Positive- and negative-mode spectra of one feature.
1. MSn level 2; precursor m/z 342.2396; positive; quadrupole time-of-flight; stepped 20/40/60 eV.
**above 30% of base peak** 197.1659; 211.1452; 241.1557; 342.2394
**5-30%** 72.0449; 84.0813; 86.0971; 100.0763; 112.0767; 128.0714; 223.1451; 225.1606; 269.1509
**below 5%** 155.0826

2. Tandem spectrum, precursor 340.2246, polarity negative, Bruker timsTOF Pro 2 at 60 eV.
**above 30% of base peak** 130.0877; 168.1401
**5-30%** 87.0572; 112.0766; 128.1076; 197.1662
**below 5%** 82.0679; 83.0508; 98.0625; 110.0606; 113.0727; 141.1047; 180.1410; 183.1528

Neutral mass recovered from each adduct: 341.2323 from 342.2396 as [M+H]+; 341.2319 from 340.2246 as [M-H]-.
FORMULA	C17H31N3O4
FRAGMENTS	from the [M-H]- precursor, 168.1401 C10H18NO-; 130.0877 C6H12NO2-; 128.1076 C7H14NO-; 112.0766 C6H10NO-; 87.0572 C3H7N2O-
SMILES	N(CC)(CC)C(=O)N1CCCC(C(=O)NC(C(=O)O)C(C)(C)C)C1
